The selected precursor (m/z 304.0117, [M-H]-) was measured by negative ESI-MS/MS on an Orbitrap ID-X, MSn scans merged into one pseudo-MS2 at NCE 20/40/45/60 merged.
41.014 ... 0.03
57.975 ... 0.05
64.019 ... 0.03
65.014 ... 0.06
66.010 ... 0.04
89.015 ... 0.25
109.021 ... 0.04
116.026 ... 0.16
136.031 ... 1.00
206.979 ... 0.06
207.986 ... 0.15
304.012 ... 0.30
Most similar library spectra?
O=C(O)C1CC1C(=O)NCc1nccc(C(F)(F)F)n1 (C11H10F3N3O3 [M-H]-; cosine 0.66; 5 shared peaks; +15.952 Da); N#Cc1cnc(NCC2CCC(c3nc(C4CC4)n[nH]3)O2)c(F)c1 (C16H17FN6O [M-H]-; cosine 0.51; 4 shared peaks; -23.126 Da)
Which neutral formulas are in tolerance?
C14H9ClFN3S (0.0 ppm), C10H10F2N3O2PS (-3.2 ppm), C11H10ClF2N3OS (-3.7 ppm), C9H4ClN9O2 (+4.4 ppm); 27 CHNOPSFCl formulas within 5 ppm
What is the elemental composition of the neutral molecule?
C14H9ClFN3S
Can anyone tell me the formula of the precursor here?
C14H8ClFN3S-
Title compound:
N-[4-(3-chlorophenyl)-1,3-thiazol-2-yl]-5-fluoropyridin-2-amine
Predicted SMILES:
Fc1ccc(Nc2nc(-c3cccc(Cl)c3)cs2)nc1
